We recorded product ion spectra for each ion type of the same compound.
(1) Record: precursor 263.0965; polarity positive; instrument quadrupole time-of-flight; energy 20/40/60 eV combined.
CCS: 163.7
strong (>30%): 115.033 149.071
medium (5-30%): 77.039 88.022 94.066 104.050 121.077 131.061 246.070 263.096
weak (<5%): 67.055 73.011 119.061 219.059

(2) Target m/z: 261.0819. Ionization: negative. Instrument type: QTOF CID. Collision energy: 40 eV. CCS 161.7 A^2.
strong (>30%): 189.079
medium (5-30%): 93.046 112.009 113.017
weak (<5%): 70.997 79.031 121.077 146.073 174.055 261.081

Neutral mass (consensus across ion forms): 262.0892 from 263.0965 as [M+H]+; 262.0892 from 261.0819 as [M-H]-
Formula: C12H14N4OS
Fragments: from the [M+H]+ precursor, 149.071 C8H9N2O+, 131.061 C8H7N2+, 121.077 C7H9N2+, 115.033 C4H7N2S+, 104.050 C7H6N+
Smiles: Cc1csc(NC(=O)c2cncnc2C(C)C)n1
Name: N-(4-methyl-1,3-thiazol-2-yl)-4-(propan-2-yl)pyrimidine-5-carboxamide
